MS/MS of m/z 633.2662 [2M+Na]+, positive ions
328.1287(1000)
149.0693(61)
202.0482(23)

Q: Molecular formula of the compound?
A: C15H19N3O4
Q: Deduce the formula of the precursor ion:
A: C30H38N6NaO8+
Q: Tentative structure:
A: CCCCC(=O)Nc1nonc1-c1ccc(OC)c(OC)c1
Q: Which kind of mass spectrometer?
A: Bruker timsTOF Pro 2
Q: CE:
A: stepped 20/40/60 eV
Q: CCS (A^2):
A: 267.4
